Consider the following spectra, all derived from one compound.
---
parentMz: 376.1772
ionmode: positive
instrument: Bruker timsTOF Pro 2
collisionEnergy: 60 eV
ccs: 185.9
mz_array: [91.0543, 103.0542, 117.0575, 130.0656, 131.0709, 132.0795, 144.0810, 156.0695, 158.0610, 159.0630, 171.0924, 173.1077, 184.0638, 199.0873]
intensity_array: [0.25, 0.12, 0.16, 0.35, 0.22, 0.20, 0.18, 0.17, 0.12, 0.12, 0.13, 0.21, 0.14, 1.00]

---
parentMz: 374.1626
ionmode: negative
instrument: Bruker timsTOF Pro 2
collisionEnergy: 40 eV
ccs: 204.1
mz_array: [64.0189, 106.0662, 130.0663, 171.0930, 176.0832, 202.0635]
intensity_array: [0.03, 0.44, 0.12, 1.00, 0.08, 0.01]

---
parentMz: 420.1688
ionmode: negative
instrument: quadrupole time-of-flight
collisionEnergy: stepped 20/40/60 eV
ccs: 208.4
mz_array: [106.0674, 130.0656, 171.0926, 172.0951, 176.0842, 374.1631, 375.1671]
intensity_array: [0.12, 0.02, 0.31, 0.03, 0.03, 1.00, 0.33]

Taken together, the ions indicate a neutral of 375.1699 from 376.1772 as [M+H]+; 375.1699 from 374.1626 as [M-H]-; 375.1706 from 420.1688 as [M+HCOO]-.
1. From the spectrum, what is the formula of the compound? C21H21N5O2
2. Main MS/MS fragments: from the [M+HCOO]- precursor, 374.1631 C21H20N5O2-, 171.0926 C11H11N2-, 106.0674 C7H8N-
3. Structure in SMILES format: Cc1cccc(-n2ncc(C(=O)Nc3cccc(N4CCNC4=O)c3)c2C)c1
4. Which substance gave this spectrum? 5-methyl-1-(3-methylphenyl)-N-[3-(2-oxoimidazolidin-1-yl)phenyl]-1H-pyrazole-4-carboxamide
